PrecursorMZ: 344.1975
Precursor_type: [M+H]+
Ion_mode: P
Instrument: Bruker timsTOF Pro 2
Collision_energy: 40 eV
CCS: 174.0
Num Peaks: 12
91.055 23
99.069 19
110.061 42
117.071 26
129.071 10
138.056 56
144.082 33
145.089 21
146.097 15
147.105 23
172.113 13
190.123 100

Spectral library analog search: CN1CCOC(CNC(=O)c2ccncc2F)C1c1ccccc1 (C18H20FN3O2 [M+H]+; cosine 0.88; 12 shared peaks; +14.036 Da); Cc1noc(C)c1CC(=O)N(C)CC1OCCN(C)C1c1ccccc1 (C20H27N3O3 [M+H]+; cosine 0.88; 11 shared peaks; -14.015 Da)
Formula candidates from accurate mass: C14H28F3N3OS (-0.9 ppm), C19H25N3O3 (+1.8 ppm), C16H29ClF3NO (+3.6 ppm), C13H26N7O2P (+4.8 ppm), C17H24F3N3O (+9.0 ppm); 40 CHNOPSFCl formulas within 10 ppm
Top-ranked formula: C19H25N3O3
Which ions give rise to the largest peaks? 190.123 C12H16NO+; 144.082 C10H10N+; 138.056 C7H8NO2+; 117.071 C9H9+; 110.061 C6H8NO+
Notable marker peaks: 91.055 = benzyl/tropylium
Structural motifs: amide; tertiary amine; benzene ring; morpholine
Known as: 2-(3,5-dimethyl-1,2-oxazol-4-yl)-N-{[(2S,3S)-4-methyl-3-phenylmorpholin-2-yl]methyl}acetamide
Candidate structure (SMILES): Cc1noc(C)c1CC(=O)NCC1OCCN(C)C1c1ccccc1
